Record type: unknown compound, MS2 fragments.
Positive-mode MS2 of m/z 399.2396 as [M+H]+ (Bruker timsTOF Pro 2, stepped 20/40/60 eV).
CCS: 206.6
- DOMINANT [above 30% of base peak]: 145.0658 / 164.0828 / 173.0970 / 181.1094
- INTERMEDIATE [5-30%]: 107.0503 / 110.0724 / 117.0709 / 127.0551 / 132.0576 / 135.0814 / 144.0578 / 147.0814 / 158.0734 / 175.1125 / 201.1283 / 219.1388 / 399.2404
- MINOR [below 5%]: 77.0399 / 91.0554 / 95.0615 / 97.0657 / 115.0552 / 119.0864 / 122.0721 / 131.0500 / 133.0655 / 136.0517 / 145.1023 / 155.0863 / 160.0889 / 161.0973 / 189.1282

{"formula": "C22H30N4O3", "smiles": "CCOc1ccc(C2(CNC3CCN(c4cnn(C)c4)C3=O)CCOCC2)cc1", "name": "3-({[4-(4-ethoxyphenyl)oxan-4-yl]methyl}amino)-1-(1-methyl-1H-pyrazol-4-yl)pyrrolidin-2-one"}
